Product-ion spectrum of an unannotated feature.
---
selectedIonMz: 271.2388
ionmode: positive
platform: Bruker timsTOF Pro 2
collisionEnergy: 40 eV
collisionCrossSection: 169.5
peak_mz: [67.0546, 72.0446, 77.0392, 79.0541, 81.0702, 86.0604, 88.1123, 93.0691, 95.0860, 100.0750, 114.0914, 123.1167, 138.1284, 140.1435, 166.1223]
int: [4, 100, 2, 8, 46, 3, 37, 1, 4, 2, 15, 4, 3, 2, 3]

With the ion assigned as [M+H]+, the free molecule has mass 271.2388 - 1.0073 = 270.2315.
Searching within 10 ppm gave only C15H30N2O2 (+2.9 ppm, RDBE 2), so the assignment is unambiguous.
Product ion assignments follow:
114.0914 C6H12NO+, loss of C9H19NO
88.1123 C5H14N+, loss of C10H17NO2
81.0702 C6H9+, loss of C9H22N2O2
79.0541 C6H7+, loss of C9H24N2O2
72.0446 C3H6NO+, loss of C12H25NO
Bond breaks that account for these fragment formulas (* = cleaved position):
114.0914 *C(=O)N(CC)C(C)C
88.1123 *N(CC)C(C)C
81.0702 *C1CCCCC1*
79.0541 *C1CCCCC1*
Compound: C1CCC(CCCNC(=O)N(CC)C(C)C)C(O)C1; Formula: C15H30N2O2
